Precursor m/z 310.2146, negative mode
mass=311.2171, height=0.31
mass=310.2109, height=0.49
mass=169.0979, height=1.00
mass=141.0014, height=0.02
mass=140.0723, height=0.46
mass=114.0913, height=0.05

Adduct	[M-H]-
Formula	C16H29N3O3
Fragments	169.0979 C8H13N2O2-; 140.0723 C7H10NO2-; 114.0913 C6H12NO-
Smiles	CN(C)C(=O)C1(CNC(=O)NC2(CO)CCCC2)CCCC1
Instrument	Bruker timsTOF Pro 2
Collision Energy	20 eV
Ccs	178.4
